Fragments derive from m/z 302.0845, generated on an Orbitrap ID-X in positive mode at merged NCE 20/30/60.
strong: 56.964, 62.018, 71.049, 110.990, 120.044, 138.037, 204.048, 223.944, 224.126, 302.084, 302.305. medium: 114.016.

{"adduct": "[M+H]+", "formula": "C16H15NO3S", "smiles": "O=C(c1ccc(NC(=O)C2CCCO2)cc1)c1cccs1"}
